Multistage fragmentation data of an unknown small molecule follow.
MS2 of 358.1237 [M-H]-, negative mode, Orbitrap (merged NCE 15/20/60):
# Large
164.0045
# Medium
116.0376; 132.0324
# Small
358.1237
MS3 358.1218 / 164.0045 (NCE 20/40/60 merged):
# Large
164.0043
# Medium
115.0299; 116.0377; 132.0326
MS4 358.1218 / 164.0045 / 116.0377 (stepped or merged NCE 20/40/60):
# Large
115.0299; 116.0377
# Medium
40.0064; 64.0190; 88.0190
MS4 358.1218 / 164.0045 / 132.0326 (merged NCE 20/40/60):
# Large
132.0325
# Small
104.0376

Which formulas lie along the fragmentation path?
C18H20N3O3S-, minus C11H16NO2 gives C7H4N2OS-, minus OS gives C7H4N2-
C18H20N3O3S-, minus C11H16NO2 gives C7H4N2OS-, minus S gives C7H4N2O-
What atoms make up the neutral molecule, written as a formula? C18H21N3O3S
Proposed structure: COCCCOc1ccnc(C[S+]([O-])c2nc3ccccc3[nH]2)c1C
Any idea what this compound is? Rabeprazole
